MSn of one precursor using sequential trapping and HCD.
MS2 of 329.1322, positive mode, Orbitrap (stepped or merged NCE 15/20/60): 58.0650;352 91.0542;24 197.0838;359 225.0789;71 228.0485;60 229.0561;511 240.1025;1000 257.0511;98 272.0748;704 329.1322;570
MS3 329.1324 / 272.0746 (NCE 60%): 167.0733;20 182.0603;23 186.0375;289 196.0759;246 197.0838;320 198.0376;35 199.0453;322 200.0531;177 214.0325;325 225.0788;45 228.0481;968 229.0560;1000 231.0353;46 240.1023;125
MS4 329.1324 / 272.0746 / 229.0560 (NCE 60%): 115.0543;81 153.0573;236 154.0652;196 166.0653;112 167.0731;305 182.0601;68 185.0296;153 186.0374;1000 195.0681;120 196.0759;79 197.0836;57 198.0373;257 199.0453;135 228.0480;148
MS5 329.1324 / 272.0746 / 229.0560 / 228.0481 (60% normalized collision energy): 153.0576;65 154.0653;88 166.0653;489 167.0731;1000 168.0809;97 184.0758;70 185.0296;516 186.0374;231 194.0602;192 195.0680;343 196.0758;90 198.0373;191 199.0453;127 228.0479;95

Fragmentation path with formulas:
C18H21N2O2S+, minus C3H7N gives C15H14NO2S+, minus C2H3O gives C13H11NOS+, minus H gives C13H10NOS+
How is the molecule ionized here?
[M+H]+
Assigned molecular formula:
C18H20N2O2S
What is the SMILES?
COc1ccc2nc3ccc(OC)cc3c(SCCCN)c2c1
